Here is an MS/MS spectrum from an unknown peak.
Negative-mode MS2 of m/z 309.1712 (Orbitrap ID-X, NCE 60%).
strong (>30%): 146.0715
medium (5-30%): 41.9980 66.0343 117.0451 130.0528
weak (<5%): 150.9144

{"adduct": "[M-H]-", "formula": "C18H22N4O", "smiles": "CC(C)CC(C(=O)NCc1nc2ccccc2[nH]1)n1cccc1"}
